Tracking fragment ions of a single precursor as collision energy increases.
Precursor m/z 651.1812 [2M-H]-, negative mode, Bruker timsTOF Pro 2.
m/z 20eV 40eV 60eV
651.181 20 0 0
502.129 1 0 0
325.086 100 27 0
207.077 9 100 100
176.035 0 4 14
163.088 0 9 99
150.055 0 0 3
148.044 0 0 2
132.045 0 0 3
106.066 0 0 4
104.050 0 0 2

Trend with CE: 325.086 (C14H17N2O5S-) dominant early, 207.077 (C10H11N2O3-) dominant late.
{"fragments": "325.086 C14H17N2O5S-, 207.077 C10H11N2O3-, 163.088 C9H11N2O-", "formula": "C14H18N2O5S", "smiles": "CN(C(=O)NCc1cccc(C(=O)O)c1)C1CCS(=O)(=O)C1"}
